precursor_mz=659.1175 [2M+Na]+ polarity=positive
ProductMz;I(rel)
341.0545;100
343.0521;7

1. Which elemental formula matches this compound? C13H13F3N2O2S
2. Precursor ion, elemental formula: C26H26F6N4NaO4S2+
3. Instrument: Bruker timsTOF Pro 2
4. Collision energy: 20/40/60 eV combined
5. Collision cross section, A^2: 236.8
